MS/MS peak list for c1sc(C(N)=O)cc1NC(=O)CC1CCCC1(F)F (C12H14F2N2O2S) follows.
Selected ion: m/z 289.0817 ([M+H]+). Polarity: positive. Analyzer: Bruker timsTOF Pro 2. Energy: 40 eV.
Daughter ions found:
# MINOR [≤ 5 %]
98.0062 [C4H4NS+]
# INTERMEDIATE [5–30 %]
67.0428 [C4H5N+] 77.0392 81.0705 [C6H9+] 126.0015 141.0121 [C5H5N2OS+]
# DOMINANT [> 30 %]
79.0549 85.0453 [C5H6F+] 99.0609 [C6H8F+] 100.0219 [C4H6NS+] 143.0279
Ion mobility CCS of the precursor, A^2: 168.6
